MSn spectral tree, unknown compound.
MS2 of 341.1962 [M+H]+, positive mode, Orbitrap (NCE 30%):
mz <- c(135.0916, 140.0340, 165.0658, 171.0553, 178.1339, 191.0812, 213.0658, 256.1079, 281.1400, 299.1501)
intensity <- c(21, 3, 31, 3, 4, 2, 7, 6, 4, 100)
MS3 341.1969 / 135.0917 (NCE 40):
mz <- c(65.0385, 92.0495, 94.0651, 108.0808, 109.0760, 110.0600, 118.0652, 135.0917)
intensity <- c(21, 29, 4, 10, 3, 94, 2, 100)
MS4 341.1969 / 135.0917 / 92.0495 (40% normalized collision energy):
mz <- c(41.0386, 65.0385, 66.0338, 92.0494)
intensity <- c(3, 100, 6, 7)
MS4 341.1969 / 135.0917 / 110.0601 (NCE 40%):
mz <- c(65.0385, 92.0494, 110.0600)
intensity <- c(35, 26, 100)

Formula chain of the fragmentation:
C19H25N4O2+, minus C11H14N2O2 gives C8H11N2+, minus C2H5N gives C6H6N+
{"formula": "C19H24N4O2", "smiles": "Cc1ccnc(N2CCN(C(=O)c3cccc(OC(C)C)n3)CC2)c1"}
